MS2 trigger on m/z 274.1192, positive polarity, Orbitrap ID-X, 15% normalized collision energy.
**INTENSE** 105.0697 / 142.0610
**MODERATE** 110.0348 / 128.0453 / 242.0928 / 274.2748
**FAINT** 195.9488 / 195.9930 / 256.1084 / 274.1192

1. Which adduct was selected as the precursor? [M+H]+
2. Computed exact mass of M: 273.1113
3. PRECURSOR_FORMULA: C14H16N3O3+
4. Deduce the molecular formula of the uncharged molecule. C14H15N3O3
5. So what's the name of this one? methyl 4-[(2S)-2-phenylpropanamido]-1H-pyrazole-3-carboxylate
6. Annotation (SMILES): COC(=O)c1[nH]ncc1NC(=O)C(C)c1ccccc1
